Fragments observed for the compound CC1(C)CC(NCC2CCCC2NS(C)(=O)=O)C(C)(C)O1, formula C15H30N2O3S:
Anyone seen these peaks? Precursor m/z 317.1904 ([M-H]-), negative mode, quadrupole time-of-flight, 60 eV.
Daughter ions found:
63.962 ... 10 (O2S-) | 64.971 ... 12 (HO2S-) | 78.974 ... 65 (HNO2S-) | 78.987 ... 10 (CH3O2S-)
93.997 ... 100 (CH4NO2S-) | 133.019 ... 3 (C4H7NO2S-) | 160.044 ... 3 (C6H10NO2S-) | 317.187 ... 4
